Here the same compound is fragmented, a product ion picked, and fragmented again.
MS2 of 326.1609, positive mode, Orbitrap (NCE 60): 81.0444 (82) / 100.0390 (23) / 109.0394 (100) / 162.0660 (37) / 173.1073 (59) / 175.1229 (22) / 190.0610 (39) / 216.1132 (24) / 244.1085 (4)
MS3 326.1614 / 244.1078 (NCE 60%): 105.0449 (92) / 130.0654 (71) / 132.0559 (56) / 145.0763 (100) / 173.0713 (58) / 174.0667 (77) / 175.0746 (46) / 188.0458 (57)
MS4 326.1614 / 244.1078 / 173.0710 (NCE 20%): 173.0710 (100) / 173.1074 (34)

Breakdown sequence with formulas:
C17H20N5O2+, minus C4H6N2 gives C13H14N3O2+, minus C3H5NO gives C10H9N2O+
- Adduct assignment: [M+H]+
- What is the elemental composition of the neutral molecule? C17H19N5O2
- Proposed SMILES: NC(=O)c1ccc(N2CCCCC2)c(NC(=O)c2ccnnc2)c1
